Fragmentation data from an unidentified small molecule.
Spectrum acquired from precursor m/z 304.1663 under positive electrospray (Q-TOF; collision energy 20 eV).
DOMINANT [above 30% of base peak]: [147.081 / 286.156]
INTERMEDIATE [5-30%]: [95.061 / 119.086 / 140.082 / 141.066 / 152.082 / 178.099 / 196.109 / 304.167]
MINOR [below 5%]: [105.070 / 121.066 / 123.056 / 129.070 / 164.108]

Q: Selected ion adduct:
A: [M+H]+
Q: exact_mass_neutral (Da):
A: 303.1583
Q: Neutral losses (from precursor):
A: H2O (water) to 286.156
Q: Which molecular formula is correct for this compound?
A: C16H21N3O3
Q: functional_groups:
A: amide; alcohol; benzene ring; pyrazole
Q: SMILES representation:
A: Cc1cccc(OCC(O)CNC(=O)Cn2cc(C)cn2)c1
Q: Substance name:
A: N-[2-hydroxy-3-(3-methylphenoxy)propyl]-2-(4-methyl-1H-pyrazol-1-yl)acetamide
